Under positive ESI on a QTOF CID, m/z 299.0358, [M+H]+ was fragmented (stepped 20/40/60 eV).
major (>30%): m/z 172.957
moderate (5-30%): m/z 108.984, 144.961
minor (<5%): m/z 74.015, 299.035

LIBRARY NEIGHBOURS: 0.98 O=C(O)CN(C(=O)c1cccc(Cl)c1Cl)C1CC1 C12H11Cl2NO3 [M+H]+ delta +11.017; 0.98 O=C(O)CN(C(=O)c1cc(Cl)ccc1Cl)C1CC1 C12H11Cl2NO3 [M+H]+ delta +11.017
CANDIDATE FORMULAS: C8H15Cl2F3N2S (0.0 ppm), C13H12Cl2N2O2 (+3.2 ppm), C12H12ClN2O3P (+3.7 ppm), C11H5F3N4O3 (-9.6 ppm), C13H7N4O3P (+9.9 ppm); 73 CHNOPSFCl formulas within 10 ppm
FORMULA: C13H12Cl2N2O2
PRECURSOR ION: C13H13Cl2N2O2+
FRAGMENTS: 172.957 C7H3Cl2O+; 144.961 C6H3Cl2+; 108.984 C6H2Cl+
GROUPS: amide, benzene ring, aryl chloride
SMILES: Cc1cc(CN(C)C(=O)c2ccc(Cl)cc2Cl)no1
